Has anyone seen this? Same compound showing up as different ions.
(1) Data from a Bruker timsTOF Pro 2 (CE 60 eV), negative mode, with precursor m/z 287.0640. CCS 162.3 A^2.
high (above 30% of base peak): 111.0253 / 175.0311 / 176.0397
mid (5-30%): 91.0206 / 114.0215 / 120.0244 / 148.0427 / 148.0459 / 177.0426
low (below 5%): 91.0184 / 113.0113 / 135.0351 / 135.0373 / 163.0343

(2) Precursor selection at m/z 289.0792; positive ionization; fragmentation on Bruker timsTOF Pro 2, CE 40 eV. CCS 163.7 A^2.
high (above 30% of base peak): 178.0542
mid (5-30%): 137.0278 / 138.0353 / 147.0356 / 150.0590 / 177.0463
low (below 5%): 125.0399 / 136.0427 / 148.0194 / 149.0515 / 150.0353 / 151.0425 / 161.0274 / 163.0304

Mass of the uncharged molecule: 288.0713 from 287.0640 as [M-H]-, 288.0719 from 289.0792 as [M+H]+.
formula	C15H10F2N2O2
fragments	from the [M-H]- precursor, 176.0397 C9H5FN2O-; 175.0311 C9H4FN2O-; 114.0215 C7H2N2-; 111.0253 C6H4FO-; 91.0184 C6H3O-
smiles	c1cc2c(=O)[nH]c(COc3ccc(F)cc3)nc2cc1F
name	7-fluoro-2-[(4-fluorophenoxy)methyl]-3,4-dihydroquinazolin-4-one
